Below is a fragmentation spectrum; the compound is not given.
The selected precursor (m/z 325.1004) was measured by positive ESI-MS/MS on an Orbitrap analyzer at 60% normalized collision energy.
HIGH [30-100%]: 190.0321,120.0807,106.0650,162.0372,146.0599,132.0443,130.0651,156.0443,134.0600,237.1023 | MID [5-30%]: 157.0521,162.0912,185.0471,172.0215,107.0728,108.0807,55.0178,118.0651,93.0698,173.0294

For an [M+H]+ ion, the uncharged species has mass 325.1004 - 1.0073 = 324.0931 Da.
There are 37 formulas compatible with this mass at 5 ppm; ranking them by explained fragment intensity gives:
C18H16N2O2S -0.4 ppm, 100%
C9H18FN6O2PS -0.7 ppm, 100%
C8H14F2N8O2S +0.8 ppm, 100%
Tied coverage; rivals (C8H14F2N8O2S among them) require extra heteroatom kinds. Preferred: C18H16N2O2S, -0.4 ppm, RDBE 12.
So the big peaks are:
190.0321 C10H8NOS+, loss of C8H9NO
162.0372 C9H8NS+, loss of C9H9NO2
146.0599 C9H8NO+, loss of C9H9NOS
120.0807 C8H10N+, loss of C10H7NO2S
106.0650 C7H8N+, loss of C11H9NO2S
Here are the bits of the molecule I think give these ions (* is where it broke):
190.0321 *CCSC1(*)C(=O)Nc2ccccc21
146.0599 *CC(=O)N(*)c1ccc(C)cc1
106.0650 *N(*)c1ccc(C)cc1
What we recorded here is 2,4'-dioxo-3'-(4-methylphenyl)-spiro[indoline-3,2'-[1,3]-thiazinane], with formula C18H16N2O2S and SMILES c1cccc2c1C1(SCCC(=O)N1c1ccc(C)cc1)C(=O)N2.
